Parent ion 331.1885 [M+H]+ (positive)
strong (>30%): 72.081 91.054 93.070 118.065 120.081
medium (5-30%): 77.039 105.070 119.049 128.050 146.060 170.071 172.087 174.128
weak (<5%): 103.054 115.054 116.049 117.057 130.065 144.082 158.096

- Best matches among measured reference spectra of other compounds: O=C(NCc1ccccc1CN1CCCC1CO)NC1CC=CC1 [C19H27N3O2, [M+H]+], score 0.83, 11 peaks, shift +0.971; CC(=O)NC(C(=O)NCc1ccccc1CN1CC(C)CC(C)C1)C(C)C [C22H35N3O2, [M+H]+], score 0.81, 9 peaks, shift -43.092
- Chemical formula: C16H22N6O2
- Compound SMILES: CC(C)C(NC(N)=O)C(=O)NCc1ccccc1Cn1cncn1
- Instrument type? Bruker timsTOF Pro 2
- CE: 60 eV
- CCS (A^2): 174.0
